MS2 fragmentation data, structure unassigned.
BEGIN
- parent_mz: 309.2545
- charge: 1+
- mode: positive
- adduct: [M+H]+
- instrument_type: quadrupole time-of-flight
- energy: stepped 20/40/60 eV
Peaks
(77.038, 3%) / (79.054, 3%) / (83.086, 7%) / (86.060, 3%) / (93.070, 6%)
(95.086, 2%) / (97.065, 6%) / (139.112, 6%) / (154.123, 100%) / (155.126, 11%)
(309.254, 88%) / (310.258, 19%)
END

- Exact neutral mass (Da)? 308.2464
- What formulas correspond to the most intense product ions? 154.123 C9H16NO+; 139.112 C9H15O+; 97.065 C6H9O+; 93.070 C7H9+; 83.086 C6H11+
- Which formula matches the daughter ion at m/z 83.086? C6H11+
- Which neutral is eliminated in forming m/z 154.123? C9H17NO
- Identify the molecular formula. C18H32N2O2
- Detected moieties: amide; secondary amine
- Structure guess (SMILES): CC1(C)C(NCCNC(=O)CC2CCCC2)C2CCCOC21
- Putative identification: 2-cyclopentyl-N-[2-({8,8-dimethyl-2-oxabicyclo[4.2.0]octan-7-yl}amino)ethyl]acetamide
